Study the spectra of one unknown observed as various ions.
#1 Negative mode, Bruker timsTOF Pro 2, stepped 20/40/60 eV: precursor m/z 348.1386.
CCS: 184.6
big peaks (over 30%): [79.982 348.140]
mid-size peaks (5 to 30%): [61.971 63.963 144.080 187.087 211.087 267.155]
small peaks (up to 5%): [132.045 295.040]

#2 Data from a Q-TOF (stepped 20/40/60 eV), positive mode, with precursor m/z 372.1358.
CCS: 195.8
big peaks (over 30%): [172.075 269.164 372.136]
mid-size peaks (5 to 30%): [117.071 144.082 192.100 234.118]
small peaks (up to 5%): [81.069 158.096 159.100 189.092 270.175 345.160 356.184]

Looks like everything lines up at 349.1459 from 348.1386 as [M-H]-; 349.1466 from 372.1358 as [M+Na]+ neutral.
Provide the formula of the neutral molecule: C17H23N3O3S. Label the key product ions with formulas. from the [M-H]- precursor, 187.087 C11H11N2O-; 144.080 C10H10N-; 79.982 H2NO2S-; 63.963 O2S-; 61.971 NOS-. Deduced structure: Cc1ccc2[nH]c(C(=O)N3CCCCC3CS(N)(=O)=O)cc2c1C.
